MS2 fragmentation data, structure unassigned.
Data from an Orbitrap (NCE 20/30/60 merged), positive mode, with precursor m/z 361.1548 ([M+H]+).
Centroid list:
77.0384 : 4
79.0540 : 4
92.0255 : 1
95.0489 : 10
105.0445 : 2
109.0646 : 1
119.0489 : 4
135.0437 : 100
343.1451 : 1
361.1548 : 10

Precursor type [M+H]+; M(neutral) = 361.1548 - 1.0073 = 360.1475 Da.
42 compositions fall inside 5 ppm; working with C22H20N2O3 (+0.4 ppm; RDBE 14).
So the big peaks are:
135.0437 C8H7O2+, loss of C14H14N2O; methylenedioxybenzyl or methoxybenzoyl
119.0489 C8H7O+, loss of C14H14N2O2
95.0489 C6H7O+, loss of C16H14N2O2
79.0540 C6H7+, loss of C16H14N2O3
77.0384 C6H5+, loss of C16H16N2O3; phenyl
Fragment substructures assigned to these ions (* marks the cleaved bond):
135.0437 *C(=O)c1ccccc1OC
119.0489 *C(=O)c1cccc(C)c1
95.0489 *Oc1ccccc1*
Candidate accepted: COc1ccccc1C(=O)Nc1cccc(NC(=O)c2cccc(C)c2)c1, C22H20N2O3.
